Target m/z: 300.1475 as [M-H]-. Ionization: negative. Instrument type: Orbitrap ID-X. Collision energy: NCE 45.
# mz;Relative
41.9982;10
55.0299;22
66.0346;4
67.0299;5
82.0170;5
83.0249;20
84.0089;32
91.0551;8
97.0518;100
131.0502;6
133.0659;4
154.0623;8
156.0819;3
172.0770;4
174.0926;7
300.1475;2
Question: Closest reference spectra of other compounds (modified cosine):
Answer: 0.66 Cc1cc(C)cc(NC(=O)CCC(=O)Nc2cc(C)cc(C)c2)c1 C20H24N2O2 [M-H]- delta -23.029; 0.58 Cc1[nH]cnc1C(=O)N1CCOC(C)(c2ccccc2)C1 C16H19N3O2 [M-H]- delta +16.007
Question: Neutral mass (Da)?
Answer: 301.1539
Question: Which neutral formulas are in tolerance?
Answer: C10H22F3N5S (-0.1 ppm), C12H20FN5O3 (-0.8 ppm), C15H19N5O2 (+3.0 ppm), C14H24ClN3O2 (-3.1 ppm), C11H24FNO7 (+3.6 ppm); 10 CHNOPSFCl formulas within 5 ppm
Question: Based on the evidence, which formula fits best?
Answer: C15H19N5O2
Question: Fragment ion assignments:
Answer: 97.0518 C3H5N4-; 84.0089 C3H2NO2-; 83.0249 C3H3N2O-; 55.0299 C2H3N2-; 41.9982 CNO-
Question: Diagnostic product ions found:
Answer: 41.9982 = cyanate
Question: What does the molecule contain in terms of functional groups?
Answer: alcohol; urea; benzene ring; pyrrolidine
Question: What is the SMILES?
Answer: c1ccccc1CC1CN(C(=O)Nc2cnnn2C)CC1O
